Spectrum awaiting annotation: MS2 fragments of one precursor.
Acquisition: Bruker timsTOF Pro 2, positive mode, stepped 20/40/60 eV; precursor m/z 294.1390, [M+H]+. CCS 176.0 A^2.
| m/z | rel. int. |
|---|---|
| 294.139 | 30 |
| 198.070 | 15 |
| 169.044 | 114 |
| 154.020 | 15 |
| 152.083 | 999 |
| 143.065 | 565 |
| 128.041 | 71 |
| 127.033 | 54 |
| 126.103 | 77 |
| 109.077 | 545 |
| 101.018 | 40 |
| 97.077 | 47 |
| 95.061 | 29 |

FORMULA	C13H19N5OS
SMILES	Cc1cc(CNC(=O)Nc2ncc(C(C)C)s2)n(C)n1
